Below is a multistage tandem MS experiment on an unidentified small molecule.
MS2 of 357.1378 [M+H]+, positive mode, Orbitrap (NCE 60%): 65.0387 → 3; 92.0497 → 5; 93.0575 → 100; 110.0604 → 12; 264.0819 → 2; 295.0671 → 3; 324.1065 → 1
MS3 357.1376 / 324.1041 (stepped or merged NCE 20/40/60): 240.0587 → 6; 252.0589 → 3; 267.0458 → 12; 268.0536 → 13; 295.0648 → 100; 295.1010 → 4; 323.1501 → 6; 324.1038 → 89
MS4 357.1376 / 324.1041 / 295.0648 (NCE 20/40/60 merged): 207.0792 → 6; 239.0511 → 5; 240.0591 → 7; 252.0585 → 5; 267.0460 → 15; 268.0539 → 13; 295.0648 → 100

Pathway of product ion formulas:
C18H21N4O2S+, minus CH5O gives C17H16N4OS+, minus C2H5 gives C15H11N4OS+
1. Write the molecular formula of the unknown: C18H20N4O2S
2. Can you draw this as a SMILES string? CCCc1cnc2c(c1SCc1ccccn1)c(=O)n(C)c(=O)n2C
